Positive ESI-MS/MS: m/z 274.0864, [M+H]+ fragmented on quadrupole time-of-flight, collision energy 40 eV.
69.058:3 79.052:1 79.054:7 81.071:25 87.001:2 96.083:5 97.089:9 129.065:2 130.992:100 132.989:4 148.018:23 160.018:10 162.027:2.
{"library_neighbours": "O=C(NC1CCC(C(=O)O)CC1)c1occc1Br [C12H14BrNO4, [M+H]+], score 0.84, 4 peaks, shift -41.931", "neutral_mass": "273.0783", "candidate_formulas": "C10H13ClFN5O (-0.5 ppm), C10H15N3O4S (+2.9 ppm), C12H17Cl2N3 (-3.0 ppm), C13H12ClN5 (+3.7 ppm), C11H16FN3S2 (+7.9 ppm); 36 CHNOPSFCl formulas within 10 ppm", "formula": "C10H15N3O4S", "smiles": "O=C(O)C1(CNS(=O)(=O)c2c[nH]cn2)CCCC1"}
